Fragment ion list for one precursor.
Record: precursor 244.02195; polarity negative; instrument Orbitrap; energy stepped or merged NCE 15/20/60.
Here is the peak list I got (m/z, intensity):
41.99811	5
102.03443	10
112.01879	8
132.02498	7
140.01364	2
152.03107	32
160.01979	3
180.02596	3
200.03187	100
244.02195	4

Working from [M-H]-: M = 244.02195 + 1.0073 = 245.0292 Da.
Of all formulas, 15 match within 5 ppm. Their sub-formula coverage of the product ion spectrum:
C8H11N3O2S2 -0.2 ppm, 69%
C13H5F2NO2 +1.6 ppm, 41%
C8H3N7O3 -2.1 ppm, 66%
C10H6F3NO3 -3.1 ppm, 99%
C6H12ClNO7 -4.1 ppm, 62%
Only C10H6F3NO3 explains m/z 152.03107, assigning it to C8H4F2N-; C8H11N3O2S2 does not.
Record: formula C10H6F3NO3; mass accuracy -3.1 ppm; RDBE 7; chosen by fragment support.
Can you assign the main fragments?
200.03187 C9H5F3NO-, loss of carbon dioxide (CO2)
160.01979 C9H3FNO-, loss of CH2F2O2
152.03107 C8H4F2N-, loss of C2HFO3
112.01879 C8H2N-, loss of C2H3F3O3
102.03443 C7H4N-, loss of C3HF3O3
Proposed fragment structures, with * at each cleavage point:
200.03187 *c1cc2c(C(F)(F)F)cc(C)nc2o1
The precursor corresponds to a C10H6F3NO3 species with structure Cc1cc(C(F)(F)F)c2cc(C(=O)O)oc2n1.
